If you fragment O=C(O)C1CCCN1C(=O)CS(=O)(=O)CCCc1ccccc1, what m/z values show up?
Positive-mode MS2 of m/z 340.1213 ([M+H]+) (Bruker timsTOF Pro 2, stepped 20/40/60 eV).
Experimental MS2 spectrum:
| No. | mass | relative abundance |
| :-: | :-: | :-: |
| 1 | 70.067 | 0.201 |
| 2 | 91.055 | 0.136 |
| 3 | 117.071 | 0.027 |
| 4 | 183.048 | 0.028 |
| 5 | 294.116 | 1.000 |
| 6 | 340.122 | 0.025 |
